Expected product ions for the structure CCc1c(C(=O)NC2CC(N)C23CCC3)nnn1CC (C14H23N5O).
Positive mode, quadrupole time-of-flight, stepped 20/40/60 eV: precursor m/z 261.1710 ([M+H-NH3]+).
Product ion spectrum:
77.039 60
84.081 735
91.055 80
93.070 63
96.081 228
152.083 1000
169.109 89
261.172 474
CCS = 159.5
